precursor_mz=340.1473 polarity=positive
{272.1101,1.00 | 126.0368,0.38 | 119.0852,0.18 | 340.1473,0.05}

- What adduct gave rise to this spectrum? [M+H]+
- Which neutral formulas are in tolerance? C11H17N9O4 (-1.0 ppm), C19H21N3OS (-1.5 ppm), C12H18FN9S (+3.0 ppm); 25 CHNOPSFCl formulas within 5 ppm
- Molecular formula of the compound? C19H21N3OS
- Sum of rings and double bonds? 11
- Please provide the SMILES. CCC(C(=O)NCC(c1ccsc1)n1cccn1)c1ccccc1
- MS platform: Orbitrap ID-X
- Which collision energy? NCE 15%
